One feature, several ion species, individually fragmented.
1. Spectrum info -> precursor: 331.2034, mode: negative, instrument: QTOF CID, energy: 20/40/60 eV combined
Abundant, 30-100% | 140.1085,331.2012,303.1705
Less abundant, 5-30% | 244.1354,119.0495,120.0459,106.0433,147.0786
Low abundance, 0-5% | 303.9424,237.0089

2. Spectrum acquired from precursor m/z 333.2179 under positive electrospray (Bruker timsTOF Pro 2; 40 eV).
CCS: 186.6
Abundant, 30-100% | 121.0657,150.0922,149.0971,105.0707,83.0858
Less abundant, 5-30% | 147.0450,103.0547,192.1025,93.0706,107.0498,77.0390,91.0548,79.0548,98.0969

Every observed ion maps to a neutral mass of 332.2107 from 331.2034 as [M-H]-, 332.2106 from 333.2179 as [M+H]+.
1. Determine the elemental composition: C19H28N2O3
2. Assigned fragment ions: from the [M-H]- precursor, 303.1705 C17H23N2O3-, 244.1354 C15H18NO2-, 140.1085 C8H14NO-, 119.0495 C8H7O-, 106.0433 C7H6O-
3. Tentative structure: c1ccc(C(CC(=O)NC2CCCCC2)NC(C)=O)c(OCC)c1
